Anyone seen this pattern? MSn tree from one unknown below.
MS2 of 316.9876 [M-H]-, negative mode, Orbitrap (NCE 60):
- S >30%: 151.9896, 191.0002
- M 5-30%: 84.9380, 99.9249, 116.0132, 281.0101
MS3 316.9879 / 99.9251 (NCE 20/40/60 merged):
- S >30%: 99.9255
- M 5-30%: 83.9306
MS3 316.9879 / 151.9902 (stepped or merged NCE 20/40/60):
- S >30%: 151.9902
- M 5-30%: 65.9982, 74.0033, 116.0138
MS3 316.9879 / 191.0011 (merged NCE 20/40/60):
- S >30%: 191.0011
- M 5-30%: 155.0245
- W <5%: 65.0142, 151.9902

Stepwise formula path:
C15H7Cl2N2O2-, minus C8H4ClNO gives C7H3ClNO-
{"formula": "C15H8Cl2N2O2", "smiles": "Clc1ccc2oc(Cc3nc4cc(Cl)ccc4o3)nc2c1"}
